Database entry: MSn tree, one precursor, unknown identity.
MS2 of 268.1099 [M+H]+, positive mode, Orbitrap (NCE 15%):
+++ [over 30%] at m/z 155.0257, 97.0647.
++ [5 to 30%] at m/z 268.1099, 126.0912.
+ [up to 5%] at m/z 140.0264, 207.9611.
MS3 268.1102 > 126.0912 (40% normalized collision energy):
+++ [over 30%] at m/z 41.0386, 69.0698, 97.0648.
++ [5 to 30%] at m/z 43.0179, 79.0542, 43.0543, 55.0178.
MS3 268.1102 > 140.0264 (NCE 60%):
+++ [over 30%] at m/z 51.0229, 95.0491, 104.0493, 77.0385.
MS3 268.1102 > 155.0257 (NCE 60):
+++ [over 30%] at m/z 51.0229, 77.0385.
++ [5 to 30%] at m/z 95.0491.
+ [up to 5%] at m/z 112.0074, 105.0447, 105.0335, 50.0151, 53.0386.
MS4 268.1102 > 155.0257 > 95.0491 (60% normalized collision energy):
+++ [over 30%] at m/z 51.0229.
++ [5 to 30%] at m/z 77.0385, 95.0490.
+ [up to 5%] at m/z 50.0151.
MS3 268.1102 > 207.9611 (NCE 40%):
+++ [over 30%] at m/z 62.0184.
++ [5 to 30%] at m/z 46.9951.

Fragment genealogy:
C14H19ClNO2+ -(C7H7ClO)-> C7H12NO+
C14H19ClNO2+ -(C7H12O2)-> C7H7ClN+
C14H19ClNO2+ -(C6H11NO)-> C8H8ClO+ -(C2HCl)-> C6H7O+
FORMULA: C14H18ClNO2
SMILES: COc1ccc(CNC(=O)C2CC2(C)C)cc1Cl
